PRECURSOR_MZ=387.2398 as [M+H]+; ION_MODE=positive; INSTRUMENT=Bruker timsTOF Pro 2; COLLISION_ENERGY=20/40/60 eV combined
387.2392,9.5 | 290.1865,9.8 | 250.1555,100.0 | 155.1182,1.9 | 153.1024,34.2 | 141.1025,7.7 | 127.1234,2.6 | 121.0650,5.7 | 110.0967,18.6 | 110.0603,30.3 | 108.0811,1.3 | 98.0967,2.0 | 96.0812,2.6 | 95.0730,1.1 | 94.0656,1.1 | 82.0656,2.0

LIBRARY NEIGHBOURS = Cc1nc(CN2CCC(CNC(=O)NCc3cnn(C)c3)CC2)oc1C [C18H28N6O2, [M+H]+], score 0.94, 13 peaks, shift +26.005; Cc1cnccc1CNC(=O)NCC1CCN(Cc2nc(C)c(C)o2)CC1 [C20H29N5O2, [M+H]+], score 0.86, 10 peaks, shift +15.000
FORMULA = C21H30N4O3
FRAGMENTS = 290.1865 C16H24N3O2+; 250.1555 C13H20N3O2+; 153.1024 C8H13N2O+; 141.1025 C7H13N2O+; 121.0650 C8H9O+; 110.0967 C7H12N+; 110.0603 C6H8NO+
SMILES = Cc1nc(CN2CCC(CNC(=O)NCc3cccc(CO)c3)CC2)oc1C
